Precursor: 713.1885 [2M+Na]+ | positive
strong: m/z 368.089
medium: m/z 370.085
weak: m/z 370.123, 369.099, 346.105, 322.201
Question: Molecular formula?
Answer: C16H16ClN5O2
Question: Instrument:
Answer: Bruker timsTOF Pro 2
Question: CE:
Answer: 40 eV
Question: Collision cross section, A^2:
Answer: 265.6
